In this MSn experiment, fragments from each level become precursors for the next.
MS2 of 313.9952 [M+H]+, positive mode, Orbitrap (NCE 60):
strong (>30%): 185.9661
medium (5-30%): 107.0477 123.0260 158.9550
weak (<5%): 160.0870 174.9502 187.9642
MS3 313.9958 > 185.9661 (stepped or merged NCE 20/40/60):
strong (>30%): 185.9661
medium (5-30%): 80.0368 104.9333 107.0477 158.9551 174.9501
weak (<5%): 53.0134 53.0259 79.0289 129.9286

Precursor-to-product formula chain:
C11H13BrN3OS+ -(C6H8OS)-> C5H5BrN3+
formula	C11H12BrN3OS
smiles	OC(CCNc1ncc(Br)cn1)c1ccsc1
